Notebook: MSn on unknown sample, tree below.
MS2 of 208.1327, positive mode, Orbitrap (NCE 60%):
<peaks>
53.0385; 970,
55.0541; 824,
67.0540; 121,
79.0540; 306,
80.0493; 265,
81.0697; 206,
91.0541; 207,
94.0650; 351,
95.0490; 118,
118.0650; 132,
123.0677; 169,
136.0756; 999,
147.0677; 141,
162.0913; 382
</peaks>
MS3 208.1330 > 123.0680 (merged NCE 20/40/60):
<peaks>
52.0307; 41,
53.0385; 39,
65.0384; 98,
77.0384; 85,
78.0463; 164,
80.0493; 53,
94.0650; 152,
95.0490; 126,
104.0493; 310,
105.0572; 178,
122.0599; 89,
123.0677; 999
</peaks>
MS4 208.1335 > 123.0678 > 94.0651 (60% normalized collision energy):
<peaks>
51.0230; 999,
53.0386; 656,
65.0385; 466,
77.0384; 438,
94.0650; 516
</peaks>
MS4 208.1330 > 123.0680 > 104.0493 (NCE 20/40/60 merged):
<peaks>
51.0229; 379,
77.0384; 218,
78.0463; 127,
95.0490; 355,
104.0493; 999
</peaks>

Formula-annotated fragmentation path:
C12H18NO2+ -(C5H9O)-> C7H9NO+ -(CHO)-> C6H8N+
C12H18NO2+ -(C5H9O)-> C7H9NO+ -(H3O)-> C7H6N+
adduct: [M+H]+
formula: C12H17NO2
class: Hydropyridines
smiles: Cc1cc(C2CCCCC2)n(O)c(=O)c1
name: Ciclopirox
